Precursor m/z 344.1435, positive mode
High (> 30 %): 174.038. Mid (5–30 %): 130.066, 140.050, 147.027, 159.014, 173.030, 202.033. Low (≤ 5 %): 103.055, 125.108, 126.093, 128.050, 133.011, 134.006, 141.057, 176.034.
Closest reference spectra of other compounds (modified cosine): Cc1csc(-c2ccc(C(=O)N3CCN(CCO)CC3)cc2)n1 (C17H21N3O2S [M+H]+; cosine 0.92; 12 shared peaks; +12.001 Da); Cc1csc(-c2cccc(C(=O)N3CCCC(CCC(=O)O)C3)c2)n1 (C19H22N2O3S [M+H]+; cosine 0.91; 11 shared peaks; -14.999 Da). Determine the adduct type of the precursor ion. [M+H]+. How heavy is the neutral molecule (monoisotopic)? 343.1354. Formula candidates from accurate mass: C26H17N (+0.4 ppm), C13H24F2NO5P (+0.6 ppm), C18H21N3O2S (+2.3 ppm), C15H19F6NO (-2.5 ppm); 60 CHNOPSFCl formulas within 10 ppm. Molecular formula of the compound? C18H21N3O2S. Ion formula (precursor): C18H22N3O2S+. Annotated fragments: 202.033 C11H8NOS+, 174.038 C10H8NS+, 173.030 C10H7NS+, 159.014 C9H5NS+, 130.066 C9H8N+. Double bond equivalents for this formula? 10. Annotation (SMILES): Cc1csc(-c2ccc(C(=O)NC(C)CN3CCCC3=O)cc2)n1. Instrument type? Bruker timsTOF Pro 2. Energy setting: 60 eV. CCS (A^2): 189.7.
